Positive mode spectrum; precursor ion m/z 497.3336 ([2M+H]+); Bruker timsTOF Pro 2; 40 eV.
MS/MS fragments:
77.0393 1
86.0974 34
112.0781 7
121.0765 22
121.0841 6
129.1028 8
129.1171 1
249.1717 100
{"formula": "C13H20N4O", "smiles": "n1cc2c([nH]1)CC(NC(=O)N1CCCC1C)CC2", "name": "2-methyl-N-(4,5,6,7-tetrahydro-1H-indazol-6-yl)pyrrolidine-1-carboxamide"}
